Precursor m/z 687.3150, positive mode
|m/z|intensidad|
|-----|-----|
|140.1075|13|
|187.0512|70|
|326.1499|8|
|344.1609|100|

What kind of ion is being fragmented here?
[2M+H]+
Candidate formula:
C18H21N3O4
What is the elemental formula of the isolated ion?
C36H43N6O8+
Fragment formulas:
344.1609 C18H22N3O4+, 326.1499 C18H20N3O3+, 187.0512 C10H7N2O2+, 140.1075 C8H14NO+
Connectivity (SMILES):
Cc1nc(-c2cccc(C(=O)N3CCCCC3CCC(=O)O)c2)no1
Which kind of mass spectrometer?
Bruker timsTOF Pro 2
CE:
40 eV
CCS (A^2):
250.9
